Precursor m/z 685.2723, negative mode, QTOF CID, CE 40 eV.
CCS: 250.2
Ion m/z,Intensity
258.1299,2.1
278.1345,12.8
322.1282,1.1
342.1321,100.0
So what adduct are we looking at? [2M-H]-
Which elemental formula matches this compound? C17H20F3NO3
What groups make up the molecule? carboxylic acid, amide, benzene ring, trifluoromethyl
2D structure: O=C(CCc1ccc(C(=O)O)cc1)NC1CCC(C(F)(F)F)CC1
Name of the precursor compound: 4-(2-{[4-(trifluoromethyl)cyclohexyl]carbamoyl}ethyl)benzoic acid
